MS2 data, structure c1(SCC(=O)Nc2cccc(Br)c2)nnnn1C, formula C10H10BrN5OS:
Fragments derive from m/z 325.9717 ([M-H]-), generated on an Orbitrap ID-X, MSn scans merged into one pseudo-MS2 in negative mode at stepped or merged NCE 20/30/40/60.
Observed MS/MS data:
42.0096 / 1000, 55.0298 / 185, 57.9756 / 153 [CNS-], 78.9188 / 161 [Br-], 115.0081 / 712 [C2H3N4S-], 162.0018 / 135 [C8H4NOS-], 251.9883 / 159, 325.9708 / 144 [C10H9BrN5OS-]
